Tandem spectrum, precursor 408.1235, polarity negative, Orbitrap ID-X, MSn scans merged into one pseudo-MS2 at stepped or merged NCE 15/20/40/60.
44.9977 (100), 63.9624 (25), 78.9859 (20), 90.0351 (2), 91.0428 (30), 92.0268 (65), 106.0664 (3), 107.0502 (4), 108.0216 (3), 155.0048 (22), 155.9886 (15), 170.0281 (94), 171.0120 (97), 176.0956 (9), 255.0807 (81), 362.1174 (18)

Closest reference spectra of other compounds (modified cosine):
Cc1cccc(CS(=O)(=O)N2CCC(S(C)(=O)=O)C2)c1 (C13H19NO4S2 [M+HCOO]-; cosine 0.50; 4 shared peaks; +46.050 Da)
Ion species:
[M+HCOO]-
What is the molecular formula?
C17H21N3O4S
Molecular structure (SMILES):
CC(N)CC(=O)NCc1cccnc1Oc1cccc(S(C)(=O)=O)c1
